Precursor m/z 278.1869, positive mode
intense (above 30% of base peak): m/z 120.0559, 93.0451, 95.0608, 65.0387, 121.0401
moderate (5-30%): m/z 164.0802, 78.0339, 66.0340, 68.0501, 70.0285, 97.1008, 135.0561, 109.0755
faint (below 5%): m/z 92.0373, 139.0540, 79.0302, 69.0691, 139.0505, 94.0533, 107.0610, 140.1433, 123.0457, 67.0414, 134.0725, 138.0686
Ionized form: [M+H]+
Candidate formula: C15H23N3O2
Inferred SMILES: Cc1ccc(C(=O)N(CCO)CC2CCCCC2)nn1
Which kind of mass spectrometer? Bruker timsTOF Pro 2
CE: 60 eV
Collision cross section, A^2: 169.9
